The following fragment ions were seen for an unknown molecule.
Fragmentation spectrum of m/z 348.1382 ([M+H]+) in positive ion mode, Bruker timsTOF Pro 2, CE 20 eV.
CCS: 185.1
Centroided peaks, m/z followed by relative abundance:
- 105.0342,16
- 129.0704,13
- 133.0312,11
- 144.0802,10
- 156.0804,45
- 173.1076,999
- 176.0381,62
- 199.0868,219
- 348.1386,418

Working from [M+H]+: M = 348.1382 - 1.0073 = 347.1309 Da.
Of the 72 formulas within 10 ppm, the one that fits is C17H21N3O3S (+1.6 ppm, RDBE 9).
Interpretation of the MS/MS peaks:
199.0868 C12H11N2O+, loss of C5H11NO2S
176.0381 C6H10NO3S+, loss of C11H12N2
173.1076 C11H13N2+, loss of C6H9NO3S
Suggested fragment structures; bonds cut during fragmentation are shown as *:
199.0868 *C(=O)N1CC(C#N)C(c2ccccc2)C1
176.0381 *C(=O)NCC1CCCS1(=O)=O
173.1076 *N1CC(C#N)C(c2ccccc2)C1
Annotation: N#CC1CN(C(=O)NCC2CCCS2(=O)=O)CC1c1ccccc1, C17H21N3O3S
